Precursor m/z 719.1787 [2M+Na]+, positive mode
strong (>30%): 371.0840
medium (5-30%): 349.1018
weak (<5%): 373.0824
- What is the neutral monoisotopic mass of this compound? 348.0944
- What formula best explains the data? C17H17FN2O3S
- Instrument: Bruker timsTOF Pro 2
- Collision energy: 60 eV
- CCS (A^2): 256.4
